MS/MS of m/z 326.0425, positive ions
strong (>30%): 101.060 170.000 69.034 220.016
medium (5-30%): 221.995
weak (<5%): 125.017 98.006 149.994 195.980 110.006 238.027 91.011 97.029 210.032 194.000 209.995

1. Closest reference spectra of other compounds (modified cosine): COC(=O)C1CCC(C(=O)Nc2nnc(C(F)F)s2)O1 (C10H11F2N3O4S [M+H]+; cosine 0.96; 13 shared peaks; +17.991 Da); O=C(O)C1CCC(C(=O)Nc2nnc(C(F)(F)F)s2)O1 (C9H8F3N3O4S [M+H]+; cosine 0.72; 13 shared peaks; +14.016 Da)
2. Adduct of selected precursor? [M+H]+
3. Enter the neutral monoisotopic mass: 325.0344
4. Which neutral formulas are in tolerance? C10H10F3N3O4S (+2.5 ppm), C9H15ClF3NO4S (-3.1 ppm), C21H5F2NO (+4.0 ppm); 92 CHNOPSFCl formulas within 10 ppm
5. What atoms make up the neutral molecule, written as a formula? C10H10F3N3O4S
6. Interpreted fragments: 101.060 C5H9O2+, 69.034 C4H5O+
7. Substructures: ester, amide, methoxy, trifluoromethyl
8. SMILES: COC(=O)C1CCC(C(=O)Nc2nnc(C(F)(F)F)s2)O1
9. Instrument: Bruker timsTOF Pro 2
10. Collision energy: 40 eV
11. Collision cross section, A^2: 161.7
